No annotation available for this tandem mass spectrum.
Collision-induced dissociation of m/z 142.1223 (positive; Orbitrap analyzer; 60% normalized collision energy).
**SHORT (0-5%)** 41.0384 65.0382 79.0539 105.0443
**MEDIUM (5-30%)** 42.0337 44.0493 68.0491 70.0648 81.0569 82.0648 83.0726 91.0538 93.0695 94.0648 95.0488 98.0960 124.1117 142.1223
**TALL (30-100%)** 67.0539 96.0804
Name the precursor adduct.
[M+H]+
The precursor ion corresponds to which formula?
C8H16NO+
Peak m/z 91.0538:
C7H7+
Deduce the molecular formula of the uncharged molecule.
C8H15NO
Rings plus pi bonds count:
2
What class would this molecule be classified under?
Alkaloids and derivatives / Tropane alkaloids
Substructures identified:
alcohol, tertiary amine, piperidine, pyrrolidine
Structure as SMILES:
CN1C2CCC1CC(O)C2
Name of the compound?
Tropine
Occurs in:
Duboisia myoporoides, Datura inoxia and others
